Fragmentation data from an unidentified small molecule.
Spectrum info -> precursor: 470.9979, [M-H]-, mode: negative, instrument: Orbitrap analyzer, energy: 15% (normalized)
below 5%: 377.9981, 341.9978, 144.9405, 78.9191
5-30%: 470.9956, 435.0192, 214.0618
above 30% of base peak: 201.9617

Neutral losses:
ClH (hydrogen chloride) to 435.0192
What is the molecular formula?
C19H14BrClN6O2
Structure, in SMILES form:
O=C(NC)c1cc(C#N)cc(C)c1NC(=O)c1cc(Br)nn1-c1ncccc1Cl
Name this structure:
Cyantraniliprole
